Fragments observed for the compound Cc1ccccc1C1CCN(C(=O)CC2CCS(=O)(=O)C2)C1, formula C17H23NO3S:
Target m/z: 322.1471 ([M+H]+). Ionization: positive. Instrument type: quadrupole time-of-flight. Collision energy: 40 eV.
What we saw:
strong (>30%): 228.139
medium (5-30%): 162.129 161.027 145.102 133.032
weak (<5%): 256.170 119.050 105.070 96.045
Ion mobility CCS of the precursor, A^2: 178.1
